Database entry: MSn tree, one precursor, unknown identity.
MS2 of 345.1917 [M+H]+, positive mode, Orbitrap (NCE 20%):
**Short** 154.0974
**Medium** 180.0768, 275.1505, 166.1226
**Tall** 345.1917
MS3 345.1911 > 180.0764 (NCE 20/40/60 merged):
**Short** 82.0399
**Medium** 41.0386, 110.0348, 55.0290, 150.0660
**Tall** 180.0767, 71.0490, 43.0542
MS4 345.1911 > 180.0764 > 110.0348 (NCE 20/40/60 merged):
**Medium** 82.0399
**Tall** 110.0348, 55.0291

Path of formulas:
C18H25N4O3+ -(C10H15NO)-> C8H10N3O2+ -(C4H6O)-> C4H4N3O+
1. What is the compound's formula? C18H24N4O3
2. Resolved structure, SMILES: CCCCOc1ccc(NC(=O)Nc2cnn(C3CCOC3)c2)cc1
